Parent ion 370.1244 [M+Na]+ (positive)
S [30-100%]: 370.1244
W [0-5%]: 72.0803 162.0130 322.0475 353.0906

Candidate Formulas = C19H22FNO2S (-1.0 ppm), C10H22FN3O9 (+3.4 ppm), C18H21NO6 (-4.9 ppm); 30 CHNOPSFCl formulas within 5 ppm
Formula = C19H22FNO2S
Smiles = COC(CNC(=O)C1(c2cccs2)CCCC1)c1cccc(F)c1
Instrument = Orbitrap ID-X
Collision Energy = merged NCE 20/30/60
